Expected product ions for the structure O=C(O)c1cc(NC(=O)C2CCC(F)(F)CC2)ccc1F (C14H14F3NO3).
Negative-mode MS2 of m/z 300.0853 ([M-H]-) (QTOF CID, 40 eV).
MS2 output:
[{77.0405, 6.5}, {90.0341, 94.5} (C6H4N-), {110.0419, 100.0}, {118.0306, 5.8}, {136.0223, 7.8}, {142.0679, 32.5} (C7H9FNO-), {196.0772, 71.4}, {214.0681, 8.0}, {216.0787, 35.8} (C13H12O3-), {216.0852, 69.4}, {236.0901, 95.7}, {256.0944, 63.3} (C13H13F3NO-)]
